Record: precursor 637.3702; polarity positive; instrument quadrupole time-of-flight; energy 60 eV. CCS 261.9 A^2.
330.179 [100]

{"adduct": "[2M+Na]+", "formula": "C16H25N3O3", "smiles": "COCC1(O)CCN(C(=O)c2ccn(C3CCCC3)n2)CC1"}
